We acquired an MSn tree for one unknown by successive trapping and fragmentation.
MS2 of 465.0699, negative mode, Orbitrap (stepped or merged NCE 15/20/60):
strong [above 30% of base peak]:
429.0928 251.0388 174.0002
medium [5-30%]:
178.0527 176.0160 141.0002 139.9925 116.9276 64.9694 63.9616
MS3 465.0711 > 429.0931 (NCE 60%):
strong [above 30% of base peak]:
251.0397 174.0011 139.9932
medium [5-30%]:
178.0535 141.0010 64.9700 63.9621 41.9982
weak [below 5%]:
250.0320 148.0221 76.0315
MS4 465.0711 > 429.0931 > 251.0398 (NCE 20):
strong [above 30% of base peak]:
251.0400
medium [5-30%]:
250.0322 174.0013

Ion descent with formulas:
C21H22ClN2O4S2- -(ClH)-> C21H21N2O4S2- -(C9H10N2S)-> C12H11O4S-
ADDUCT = [M+Cl]-
FORMULA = C21H22N2O4S2
SMILES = CN(CC1CCCO1)S(=O)(=O)c1ccc(C(=O)Nc2ccc3sccc3c2)cc1
